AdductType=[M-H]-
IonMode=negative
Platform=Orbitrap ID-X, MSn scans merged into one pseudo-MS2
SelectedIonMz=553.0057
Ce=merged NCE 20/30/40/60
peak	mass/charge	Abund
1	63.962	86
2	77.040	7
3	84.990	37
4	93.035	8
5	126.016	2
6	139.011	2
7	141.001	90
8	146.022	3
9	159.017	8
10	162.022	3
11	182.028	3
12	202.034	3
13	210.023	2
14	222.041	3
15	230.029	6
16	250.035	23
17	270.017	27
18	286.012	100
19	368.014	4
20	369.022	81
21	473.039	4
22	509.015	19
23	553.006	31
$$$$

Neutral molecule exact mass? 554.0138
Based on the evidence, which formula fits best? C21H13ClF6N2O5S
Which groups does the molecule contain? carboxylic acid, sulfonamide, benzene ring, pyridine, trifluoromethyl, aryl chloride
Resolved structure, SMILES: O=C(O)c1ccc(S(=O)(=O)N(Cc2ccc(OC(F)(F)F)cc2)c2ncc(C(F)(F)F)cc2Cl)cc1
